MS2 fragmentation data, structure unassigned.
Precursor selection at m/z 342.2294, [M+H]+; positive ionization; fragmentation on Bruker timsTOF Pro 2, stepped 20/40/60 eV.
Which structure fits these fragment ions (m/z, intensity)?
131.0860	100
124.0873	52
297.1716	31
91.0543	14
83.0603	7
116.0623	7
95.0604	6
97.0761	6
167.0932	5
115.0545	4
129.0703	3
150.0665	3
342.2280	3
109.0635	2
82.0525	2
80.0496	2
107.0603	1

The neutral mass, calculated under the [M+H]+ assumption, is 342.2294 - 1.0073 = 341.2221 Da.
Neutral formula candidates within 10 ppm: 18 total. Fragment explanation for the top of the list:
C19H27N5O +1.7 ppm, 100%
C16H28FN5O2 -1.7 ppm, 84%
C17H32N3O2P -3.2 ppm, 83%
C16H31N5OS -8.2 ppm, 84%
Result: C19H27N5O explains the most MS/MS signal at +1.7 ppm, RDBE 9.
Candidate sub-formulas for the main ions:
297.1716 C17H21N4O+, loss of dimethylamine or ethylamine (C2H7N)
131.0860 C10H11+, loss of C9H17N5O
124.0873 C6H10N3+, loss of C13H18N2O
91.0543 C7H7+, loss of C12H21N5O; benzyl/tropylium
83.0603 C4H7N2+, loss of C15H21N3O
Substructure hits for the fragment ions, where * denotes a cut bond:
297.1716 *C(CNC(=O)NCc1ccc2c(c1)CCC2)c1cnn(C)c1
131.0860 *Cc1ccc2c(c1)CCC2
83.0603 *c1cnn(C)c1
Confirmed: CN(C)C(CNC(=O)NCc1ccc2c(c1)CCC2)c1cnn(C)c1 (C19H27N5O).
